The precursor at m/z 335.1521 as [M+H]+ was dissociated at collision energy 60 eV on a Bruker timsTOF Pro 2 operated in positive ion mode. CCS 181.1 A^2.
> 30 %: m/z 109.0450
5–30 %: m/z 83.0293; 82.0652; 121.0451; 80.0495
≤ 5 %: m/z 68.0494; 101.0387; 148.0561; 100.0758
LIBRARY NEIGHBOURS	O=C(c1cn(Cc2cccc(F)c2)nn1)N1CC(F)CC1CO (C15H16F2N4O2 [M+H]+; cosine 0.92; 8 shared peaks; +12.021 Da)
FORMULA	C16H19FN4O3
FRAGMENTS	109.0450 C7H6F+, 82.0652 C5H8N+, 80.0495 C5H6N+, 68.0494 C4H6N+
DIAGNOSTIC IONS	109.0450 = fluorobenzyl
SMILES	COC1CC(CO)N(C(=O)c2cn(Cc3cccc(F)c3)nn2)C1
